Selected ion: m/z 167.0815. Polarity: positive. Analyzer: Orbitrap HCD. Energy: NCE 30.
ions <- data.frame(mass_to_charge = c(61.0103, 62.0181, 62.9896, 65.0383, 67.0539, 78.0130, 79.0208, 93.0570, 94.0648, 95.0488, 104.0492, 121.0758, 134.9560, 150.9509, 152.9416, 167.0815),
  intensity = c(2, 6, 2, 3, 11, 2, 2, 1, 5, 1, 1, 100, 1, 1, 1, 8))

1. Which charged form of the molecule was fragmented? [M+H]+
2. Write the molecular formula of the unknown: C8H10N2O2
3. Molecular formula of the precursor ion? C8H11N2O2+
4. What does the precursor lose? CH2O2 (formic acid (or H2O + CO)) to 121.0758
5. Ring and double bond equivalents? 5
6. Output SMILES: O=C(O)Cn1cc(C2CC2)cn1
